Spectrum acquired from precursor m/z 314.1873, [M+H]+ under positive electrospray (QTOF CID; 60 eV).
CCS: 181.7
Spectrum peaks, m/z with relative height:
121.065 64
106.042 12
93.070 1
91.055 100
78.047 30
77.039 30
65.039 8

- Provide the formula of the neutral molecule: C18H23N3O2
- Which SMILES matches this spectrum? COc1cccc(Cn2nc(C)c(C3CCCC(=O)N3)c2C)c1
- What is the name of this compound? 6-{1-[(3-methoxyphenyl)methyl]-3,5-dimethyl-1H-pyrazol-4-yl}piperidin-2-one
